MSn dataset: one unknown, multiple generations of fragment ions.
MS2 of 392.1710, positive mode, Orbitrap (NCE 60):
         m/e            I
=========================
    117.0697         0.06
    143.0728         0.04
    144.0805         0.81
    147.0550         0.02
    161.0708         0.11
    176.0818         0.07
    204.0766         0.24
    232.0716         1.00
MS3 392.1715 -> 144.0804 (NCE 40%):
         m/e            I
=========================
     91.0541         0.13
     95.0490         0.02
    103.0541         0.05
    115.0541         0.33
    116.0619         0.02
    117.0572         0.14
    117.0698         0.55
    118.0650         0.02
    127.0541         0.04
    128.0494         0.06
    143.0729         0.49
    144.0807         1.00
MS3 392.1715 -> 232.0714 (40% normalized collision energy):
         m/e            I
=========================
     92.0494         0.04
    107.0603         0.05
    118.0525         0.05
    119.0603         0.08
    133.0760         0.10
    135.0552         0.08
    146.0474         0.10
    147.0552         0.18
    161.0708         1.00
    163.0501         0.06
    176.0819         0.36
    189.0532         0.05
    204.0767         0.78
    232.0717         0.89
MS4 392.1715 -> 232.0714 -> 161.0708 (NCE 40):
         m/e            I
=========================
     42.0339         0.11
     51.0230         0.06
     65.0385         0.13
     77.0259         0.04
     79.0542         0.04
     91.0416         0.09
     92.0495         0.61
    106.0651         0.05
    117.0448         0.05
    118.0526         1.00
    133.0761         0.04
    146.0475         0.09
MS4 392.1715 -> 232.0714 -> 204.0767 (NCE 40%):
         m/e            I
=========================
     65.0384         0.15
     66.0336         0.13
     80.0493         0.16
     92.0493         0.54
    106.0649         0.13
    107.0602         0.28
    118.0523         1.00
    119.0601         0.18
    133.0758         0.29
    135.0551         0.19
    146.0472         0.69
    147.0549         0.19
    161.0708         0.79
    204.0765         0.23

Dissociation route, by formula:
C21H22N5O3+ -(C11H12N4O3)-> C10H10N+
C21H22N5O3+ -(C10H12N2)-> C11H10N3O3+ -(CO)-> C10H10N3O2+
Adduct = [M+H]+
Formula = C21H21N5O3
Smiles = Cc1cc(C(=O)NCCc2c[nH]c3ccccc23)c2c(=O)n(C)c(=O)n(C)c2n1
Name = N-[2-(1H-INDOL-3-YL)ETHYL]-1,3,7-TRIMETHYL-2,4-DIOXO-1H,2H,3H,4H-PYRIDO[2,3-D]PYRIMIDINE-5-CARBOXAMIDE
